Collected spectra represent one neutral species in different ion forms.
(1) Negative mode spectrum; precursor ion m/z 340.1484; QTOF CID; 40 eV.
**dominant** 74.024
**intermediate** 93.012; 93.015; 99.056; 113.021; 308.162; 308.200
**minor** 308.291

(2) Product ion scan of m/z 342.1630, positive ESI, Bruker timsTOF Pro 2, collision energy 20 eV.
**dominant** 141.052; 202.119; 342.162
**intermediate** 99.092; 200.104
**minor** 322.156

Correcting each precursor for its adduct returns 341.1557 from 340.1484 as [M-H]-; 341.1557 from 342.1630 as [M+H]+.
Q: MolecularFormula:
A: C16H21F2N3O3
Q: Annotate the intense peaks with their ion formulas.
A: from the [M+H]+ precursor, 322.156 C16H21FN3O3+, 202.119 C8H16N3O3+, 200.104 C8H14N3O3+, 141.052 C8H7F2+, 99.092 C5H11N2+
Q: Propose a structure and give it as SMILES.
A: CC(c1ccc(F)cc1F)N1CCN(CC(=O)NCC(=O)O)CC1
Q: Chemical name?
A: 2-(2-{4-[1-(2,4-difluorophenyl)ethyl]piperazin-1-yl}acetamido)acetic acid
